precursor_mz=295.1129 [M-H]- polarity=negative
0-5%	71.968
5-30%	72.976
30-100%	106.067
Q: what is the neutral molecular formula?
C14H20N2O3S
Name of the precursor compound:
N-(3-hydroxypropyl)-2-({[(4-methylphenyl)carbamoyl]methyl}sulfanyl)acetamide
Give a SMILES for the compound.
Cc1ccc(NC(=O)CSCC(=O)NCCCO)cc1
Which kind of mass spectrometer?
Bruker timsTOF Pro 2
Which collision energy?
60 eV
CCS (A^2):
171.1
